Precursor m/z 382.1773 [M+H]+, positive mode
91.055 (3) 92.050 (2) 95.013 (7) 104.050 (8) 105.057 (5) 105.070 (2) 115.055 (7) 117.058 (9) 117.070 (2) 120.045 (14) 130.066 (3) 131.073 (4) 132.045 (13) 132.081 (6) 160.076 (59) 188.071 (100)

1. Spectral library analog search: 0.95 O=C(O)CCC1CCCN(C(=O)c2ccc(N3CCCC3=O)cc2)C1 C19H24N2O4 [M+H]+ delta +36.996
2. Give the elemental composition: C21H23N3O4
3. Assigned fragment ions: 188.071 C11H10NO2+, 160.076 C10H10NO+, 132.045 C8H6NO+, 120.045 C7H6NO+, 117.058 C8H7N+
4. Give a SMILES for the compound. O=C(NC1CCN(C(=O)c2ccco2)CC1)c1ccc(N2CCCC2=O)cc1
5. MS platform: Bruker timsTOF Pro 2
6. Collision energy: 60 eV
7. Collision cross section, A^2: 181.7
